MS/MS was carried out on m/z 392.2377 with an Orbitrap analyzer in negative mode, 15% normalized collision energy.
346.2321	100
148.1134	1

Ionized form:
[M+HCOO]-
Neutral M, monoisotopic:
347.2395
State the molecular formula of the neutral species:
C20H33N3S
Main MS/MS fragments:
346.2321 C20H32N3S-
Contained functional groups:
secondary amine; aniline nitrogen; benzene ring; piperidine
Give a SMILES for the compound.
CCCCc1ccc(NC(=S)NC2CC(C)(C)NC(C)(C)C2)cc1
